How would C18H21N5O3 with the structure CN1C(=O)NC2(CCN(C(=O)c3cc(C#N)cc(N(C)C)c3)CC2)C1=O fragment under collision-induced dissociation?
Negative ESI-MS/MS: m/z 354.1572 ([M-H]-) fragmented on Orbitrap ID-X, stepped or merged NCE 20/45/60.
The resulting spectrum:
354.1574	100	C18H20N5O3-
41.9981	32	CNO-
102.0344	18	C7H4N-
214.0978	15	C12H12N3O-
138.0430	14
145.0767	13	C9H9N2-
242.0924	6
139.0508	6	C6H7N2O2-
